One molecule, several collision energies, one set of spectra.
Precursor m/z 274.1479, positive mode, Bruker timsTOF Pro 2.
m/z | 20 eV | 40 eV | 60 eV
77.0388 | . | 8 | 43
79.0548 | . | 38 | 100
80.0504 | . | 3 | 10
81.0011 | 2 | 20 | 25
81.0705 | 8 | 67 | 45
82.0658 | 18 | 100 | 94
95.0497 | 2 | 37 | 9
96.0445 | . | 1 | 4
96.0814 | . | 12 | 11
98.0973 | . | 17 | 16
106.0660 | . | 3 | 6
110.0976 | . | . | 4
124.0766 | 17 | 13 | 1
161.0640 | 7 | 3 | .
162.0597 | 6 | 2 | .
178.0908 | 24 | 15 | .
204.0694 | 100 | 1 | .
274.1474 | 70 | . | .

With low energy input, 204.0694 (C8H14NO3S+) is the prominent product ion; with high energy input, 79.0548 (C6H7+) is.
Q: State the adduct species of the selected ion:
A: [M+H]+
Q: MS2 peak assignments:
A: 204.0694 C8H14NO3S+; 178.0908 C7H16NO2S+; 124.0766 C7H10NO+; 98.0973 C6H12N+; 96.0814 C6H10N+; 95.0497 C6H7O+; 82.0658 C5H8N+; 81.0705 C6H9+
Q: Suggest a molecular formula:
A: C13H23NO3S
Q: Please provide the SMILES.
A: CC1(CC(=O)N2CCC(CS(C)(=O)=O)CC2)CC1
